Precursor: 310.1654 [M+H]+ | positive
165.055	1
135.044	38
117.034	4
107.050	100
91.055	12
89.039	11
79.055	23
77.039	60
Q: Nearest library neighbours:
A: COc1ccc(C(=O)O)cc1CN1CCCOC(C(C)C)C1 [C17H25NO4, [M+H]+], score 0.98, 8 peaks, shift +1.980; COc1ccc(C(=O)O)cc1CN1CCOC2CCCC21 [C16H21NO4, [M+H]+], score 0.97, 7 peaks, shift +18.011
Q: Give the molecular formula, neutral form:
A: C16H23NO5
Q: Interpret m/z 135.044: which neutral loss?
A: C8H17NO3
Q: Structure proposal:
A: COCC1CN(Cc2cc(C(=O)O)ccc2OC)CC(C)O1
Q: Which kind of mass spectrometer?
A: Bruker timsTOF Pro 2
Q: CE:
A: 60 eV
Q: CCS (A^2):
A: 173.1
